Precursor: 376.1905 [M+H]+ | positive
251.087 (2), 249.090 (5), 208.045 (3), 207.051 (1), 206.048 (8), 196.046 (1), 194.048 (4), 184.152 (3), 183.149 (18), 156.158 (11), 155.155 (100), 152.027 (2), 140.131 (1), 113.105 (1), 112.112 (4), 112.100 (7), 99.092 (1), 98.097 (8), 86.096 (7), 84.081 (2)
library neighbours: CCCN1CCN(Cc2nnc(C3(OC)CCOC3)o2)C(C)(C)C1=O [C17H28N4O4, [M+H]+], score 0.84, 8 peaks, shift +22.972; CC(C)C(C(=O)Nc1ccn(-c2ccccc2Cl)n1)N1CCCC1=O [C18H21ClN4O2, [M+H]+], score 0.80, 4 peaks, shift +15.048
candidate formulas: C11H28Cl2FN9 (+0.9 ppm), C19H26ClN5O (+1.7 ppm), C19H34ClNS2 (+2.9 ppm), C18H27F2NO5 (-6.7 ppm); 66 CHNOPSFCl formulas within 10 ppm
formula: C19H26ClN5O
smiles: N1(Cc2nnc(-c3ccc(Cl)cc3)n2C)CCN(CC(C)C)C(=O)C1C
instrument: Bruker timsTOF Pro 2
collision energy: 40 eV
ccs: 196.2
